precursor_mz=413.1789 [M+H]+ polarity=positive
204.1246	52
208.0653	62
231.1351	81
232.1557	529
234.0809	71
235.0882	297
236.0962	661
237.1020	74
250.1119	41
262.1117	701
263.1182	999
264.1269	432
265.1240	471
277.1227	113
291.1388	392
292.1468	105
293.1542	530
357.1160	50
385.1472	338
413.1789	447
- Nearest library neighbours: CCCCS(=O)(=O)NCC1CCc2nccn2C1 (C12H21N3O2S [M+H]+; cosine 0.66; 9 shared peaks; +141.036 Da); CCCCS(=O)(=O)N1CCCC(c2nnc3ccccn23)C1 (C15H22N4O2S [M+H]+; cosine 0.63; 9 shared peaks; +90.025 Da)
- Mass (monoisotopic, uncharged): 412.1715
- Which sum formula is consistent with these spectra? C17H28N6O2S2
- Formula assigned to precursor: C17H29N6O2S2+
- Main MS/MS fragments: 293.1542 C13H21N6S+, 262.1117 C12H16N5S+, 236.0962 C10H14N5S+
- Structure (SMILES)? CCCCS(=O)(=O)N1CCc2c(c(-c3nnc(SCC)n3CC)nn2C)C1
- Instrument: Orbitrap ID-X
- CE: NCE 45%
